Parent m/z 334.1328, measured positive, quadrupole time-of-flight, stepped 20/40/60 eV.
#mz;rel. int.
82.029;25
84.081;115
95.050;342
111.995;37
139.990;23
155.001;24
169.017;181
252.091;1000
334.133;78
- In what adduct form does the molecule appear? [M+H]+
- Report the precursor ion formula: C17H21ClN3O2+
- Major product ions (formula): 252.091 C12H15ClN3O+; 169.017 C7H6ClN2O+; 111.995 C5H3ClN+; 95.050 C6H7O+; 84.081 C5H10N+
- Assign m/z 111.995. C5H3ClN+
- what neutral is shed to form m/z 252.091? C5H6O
- Identify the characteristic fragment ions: 84.081 = tetrahydropyridinium (piperidine type)
- Molecular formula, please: C17H20ClN3O2
- Substructure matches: amide, aniline nitrogen, pyridine, piperidine, furan, aryl chloride
- Propose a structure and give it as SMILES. Cc1ccoc1CNc1ncc(C(=O)N2CCCCC2)cc1Cl
